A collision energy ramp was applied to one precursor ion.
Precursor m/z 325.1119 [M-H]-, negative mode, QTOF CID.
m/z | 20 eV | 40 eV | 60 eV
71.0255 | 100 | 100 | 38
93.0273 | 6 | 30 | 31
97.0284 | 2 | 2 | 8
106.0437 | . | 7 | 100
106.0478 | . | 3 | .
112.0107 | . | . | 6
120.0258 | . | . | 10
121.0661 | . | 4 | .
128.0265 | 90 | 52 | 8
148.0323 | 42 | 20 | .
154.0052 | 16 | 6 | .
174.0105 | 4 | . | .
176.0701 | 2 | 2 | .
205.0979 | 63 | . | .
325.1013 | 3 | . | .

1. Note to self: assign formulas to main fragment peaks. 205.0979 C11H13N2O2-, 154.0052 C5HFN3O2-, 148.0323 C4H4F2N3O-, 128.0265 C4H3FN3O-, 93.0273 C2H3F2N2-, 71.0255 C2H3N2O-
2. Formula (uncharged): C14H16F2N4O3
3. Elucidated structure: COc1cccc(CCNC(=O)NCc2nc(C(F)F)no2)c1
